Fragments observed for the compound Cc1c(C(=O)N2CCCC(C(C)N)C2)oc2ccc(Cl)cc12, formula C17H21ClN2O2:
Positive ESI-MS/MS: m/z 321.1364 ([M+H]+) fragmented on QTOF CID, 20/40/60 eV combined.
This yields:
S (over 30%): 193.006 / 304.111 / 321.137. M (5 to 30%): 101.039 / 102.047 / 137.016. W (up to 5%): 112.113 / 149.016 / 155.119 / 165.011 / 236.048 / 292.111.
Collision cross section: 180.4
